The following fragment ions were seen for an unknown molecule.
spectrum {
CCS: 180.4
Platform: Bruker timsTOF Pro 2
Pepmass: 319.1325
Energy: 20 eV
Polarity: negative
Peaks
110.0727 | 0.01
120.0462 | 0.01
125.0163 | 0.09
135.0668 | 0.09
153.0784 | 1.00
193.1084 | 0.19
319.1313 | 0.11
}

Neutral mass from [M-H]-: 319.1325 + 1.0073 = 320.1398 Da.
Of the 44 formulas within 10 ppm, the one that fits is C16H21ClN4O (-1.9 ppm, RDBE 8).
Peak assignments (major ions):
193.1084 C9H13N4O-, loss of C7H7Cl
153.0784 C6H9N4O-, loss of C10H11Cl
135.0668 C6H7N4-, loss of C10H13ClO
125.0163 C7H6Cl-, loss of C9H14N4O
Correct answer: CCC(Cc1ccc(Cl)cc1)NC(=O)c1c(C)nn(C)c1N with formula C16H21ClN4O
